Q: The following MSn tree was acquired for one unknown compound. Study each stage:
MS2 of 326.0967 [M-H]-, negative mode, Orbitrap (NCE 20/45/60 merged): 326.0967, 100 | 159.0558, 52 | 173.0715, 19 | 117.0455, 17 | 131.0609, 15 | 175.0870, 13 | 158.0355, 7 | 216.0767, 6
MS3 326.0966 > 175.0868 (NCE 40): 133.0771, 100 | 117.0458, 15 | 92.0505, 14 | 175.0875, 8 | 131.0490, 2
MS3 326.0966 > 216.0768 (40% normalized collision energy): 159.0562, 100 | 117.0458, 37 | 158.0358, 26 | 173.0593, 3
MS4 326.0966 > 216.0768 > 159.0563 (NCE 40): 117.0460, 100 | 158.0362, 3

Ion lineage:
C17H16N3O2S- -(C7H5NOS)-> C10H11N2O-
C17H16N3O2S- -(C6H6S)-> C11H10N3O2- -(C2H3NO)-> C9H7N2O-
- what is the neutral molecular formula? C17H17N3O2S
- Structure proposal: CC(=O)Nc1ccc(C2=NN(C(C)=O)C(c3cccs3)C2)cc1
